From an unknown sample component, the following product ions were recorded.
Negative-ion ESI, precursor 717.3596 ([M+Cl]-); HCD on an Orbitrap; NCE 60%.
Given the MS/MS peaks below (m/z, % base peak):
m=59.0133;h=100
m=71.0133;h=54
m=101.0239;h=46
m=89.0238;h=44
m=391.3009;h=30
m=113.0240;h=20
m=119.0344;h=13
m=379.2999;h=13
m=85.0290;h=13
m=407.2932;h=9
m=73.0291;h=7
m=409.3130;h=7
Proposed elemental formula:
C36H58O12
Which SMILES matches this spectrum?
CC1(C)CCC2(C(=O)O)C(O)CC3(C)C(=CCC4C5(C)CC(O)C(OC6OC(CO)C(O)C(O)C6O)C(CO)(CO)C5CCC43C)C2C1
